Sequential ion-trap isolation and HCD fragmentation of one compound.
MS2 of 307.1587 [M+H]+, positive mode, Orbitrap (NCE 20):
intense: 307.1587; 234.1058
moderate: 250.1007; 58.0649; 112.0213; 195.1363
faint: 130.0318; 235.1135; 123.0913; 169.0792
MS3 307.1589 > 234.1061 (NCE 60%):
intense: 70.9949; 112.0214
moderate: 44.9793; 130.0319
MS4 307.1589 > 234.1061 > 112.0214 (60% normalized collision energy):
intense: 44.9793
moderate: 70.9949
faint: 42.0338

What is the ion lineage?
C15H23N4OS+ -(C3H7NO)-> C12H16N3S+ -(C7H10N2)-> C5H6NS+
formula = C15H22N4OS
smiles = Cc1nc(Cn2nc(C)c(C3COCCN3C)c2C)cs1
